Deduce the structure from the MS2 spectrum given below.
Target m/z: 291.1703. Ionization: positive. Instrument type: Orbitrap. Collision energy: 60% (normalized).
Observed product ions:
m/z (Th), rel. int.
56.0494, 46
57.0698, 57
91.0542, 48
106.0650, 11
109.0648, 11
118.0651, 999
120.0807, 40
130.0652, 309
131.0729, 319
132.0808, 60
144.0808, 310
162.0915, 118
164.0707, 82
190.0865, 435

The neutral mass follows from [M+H]+ as 291.1703 - 1.0073 = 290.1630 Da.
7 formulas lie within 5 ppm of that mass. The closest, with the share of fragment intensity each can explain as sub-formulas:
C16H22N2O3 -0.1 ppm, 100%
C11H23ClN6O +2.9 ppm, 19%
C10H23N6O2P +3.5 ppm, 23%
C16H22N2O3 was retained as the molecular formula: -0.1 ppm, RDBE 7, best fragment agreement.
Explained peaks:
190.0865 C11H12NO2+, loss of C5H11NO
144.0808 C10H10N+, loss of C6H13NO3
131.0729 C9H9N+, loss of C7H14NO3
130.0652 C9H8N+, loss of C7H15NO3
118.0651 C8H8N+, loss of C8H15NO3
Rough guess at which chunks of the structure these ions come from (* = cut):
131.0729 *c1ccccc1CCC(*)N
130.0652 *c1ccccc1CCC(*)N
Identified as CC(C)(C)OC(=O)CN1C(=O)C(N)CCc2ccccc21 (molecular formula C16H22N2O3).
Stereochemical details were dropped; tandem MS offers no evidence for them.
